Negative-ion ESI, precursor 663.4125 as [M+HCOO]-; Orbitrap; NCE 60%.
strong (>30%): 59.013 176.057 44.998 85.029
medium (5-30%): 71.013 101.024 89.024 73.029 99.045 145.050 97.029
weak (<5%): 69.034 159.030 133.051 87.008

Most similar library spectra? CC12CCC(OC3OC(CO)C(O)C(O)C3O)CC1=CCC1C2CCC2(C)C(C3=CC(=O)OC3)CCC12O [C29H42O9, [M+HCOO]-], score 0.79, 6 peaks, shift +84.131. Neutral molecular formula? C36H58O8. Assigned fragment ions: 159.030 C6H7O5-; 133.051 C5H9O4-; 87.008 C3H3O3-; 44.998 CHO2-. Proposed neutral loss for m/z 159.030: C31H52O5. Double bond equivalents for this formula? 8. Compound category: Prenol lipids. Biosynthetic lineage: Terpenoids > Triterpenoids > Oleanane triterpenoids. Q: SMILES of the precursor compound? CC1OC(OC2CCC3(C)C(CCC4(C)C3C=CC3=C5CC(C)(C)CCC5(CO)C(O)CC34C)C2(C)CO)C(O)C(O)C1O. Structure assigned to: Prosapogenin D.
